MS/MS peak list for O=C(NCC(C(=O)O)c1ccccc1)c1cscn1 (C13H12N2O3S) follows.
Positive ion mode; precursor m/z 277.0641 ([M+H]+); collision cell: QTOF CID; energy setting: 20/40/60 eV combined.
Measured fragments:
77.0385 6 <C6H5+>
83.9903 14 <C3H2NS+>
103.0544 42 <C8H7+>
111.9856 100 <C4H2NOS+>
141.0123 25 <C5H5N2OS+>
231.0595 45 <C12H11N2OS+>
259.0529 6 <C13H11N2O2S+>
CCS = 156.6
